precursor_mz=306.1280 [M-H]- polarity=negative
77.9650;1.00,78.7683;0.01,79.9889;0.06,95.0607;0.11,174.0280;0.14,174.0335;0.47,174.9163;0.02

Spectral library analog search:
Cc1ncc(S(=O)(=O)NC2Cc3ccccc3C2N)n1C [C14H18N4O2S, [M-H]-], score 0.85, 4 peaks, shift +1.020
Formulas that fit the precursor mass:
C15H21N3O2S (-0.6 ppm), C14H23ClFNO3 (+0.7 ppm), C10H21F4N3OS (+3.7 ppm), C12H22FN3O3S (-4.3 ppm); 31 CHNOPSFCl formulas within 10 ppm
Q: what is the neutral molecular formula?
C15H21N3O2S
Any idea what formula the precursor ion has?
C15H20N3O2S-
Contained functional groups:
sulfonamide; benzene ring; pyrazole
Q: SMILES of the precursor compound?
Cc1cccc(C(C)NS(=O)(=O)c2c(C)cnn2C)c1C
Instrument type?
Bruker timsTOF Pro 2
Which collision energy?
60 eV
CCS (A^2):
178.7
